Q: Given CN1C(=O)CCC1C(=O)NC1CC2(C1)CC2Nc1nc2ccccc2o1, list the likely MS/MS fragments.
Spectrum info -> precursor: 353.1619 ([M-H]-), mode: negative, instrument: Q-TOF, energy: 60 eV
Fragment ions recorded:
132.034   100
118.031   24
132.046   14
104.038   13
108.045   11
140.071   7
141.068   5
159.056   4
107.038   4
90.035   2
